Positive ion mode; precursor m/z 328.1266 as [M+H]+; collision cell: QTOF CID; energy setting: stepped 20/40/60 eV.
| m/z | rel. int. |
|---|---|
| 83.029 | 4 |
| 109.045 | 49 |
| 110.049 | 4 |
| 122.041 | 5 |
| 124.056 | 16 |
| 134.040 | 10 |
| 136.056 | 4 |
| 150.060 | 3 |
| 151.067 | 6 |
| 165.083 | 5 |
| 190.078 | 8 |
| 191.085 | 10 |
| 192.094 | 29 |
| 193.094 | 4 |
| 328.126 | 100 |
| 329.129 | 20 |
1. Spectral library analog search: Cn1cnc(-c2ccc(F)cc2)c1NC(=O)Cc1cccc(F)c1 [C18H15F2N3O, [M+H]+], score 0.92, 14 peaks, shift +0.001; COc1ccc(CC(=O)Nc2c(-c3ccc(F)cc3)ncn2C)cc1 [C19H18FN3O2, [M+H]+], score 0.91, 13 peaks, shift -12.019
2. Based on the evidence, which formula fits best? C18H15F2N3O
3. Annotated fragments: 192.094 C10H11FN3+, 134.040 C8H5FN+, 124.056 C7H7FN+, 122.041 C7H5FN+, 109.045 C7H6F+
4. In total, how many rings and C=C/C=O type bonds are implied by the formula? 12
5. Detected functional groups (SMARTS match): amide, benzene ring, imidazole, aryl fluoride
6. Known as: 2-(4-fluorophenyl)-N-[4-(4-fluorophenyl)-1-methyl-1H-imidazol-5-yl]acetamide
7. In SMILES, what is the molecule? c1cc(F)ccc1-c1ncn(C)c1NC(=O)Cc1ccc(F)cc1
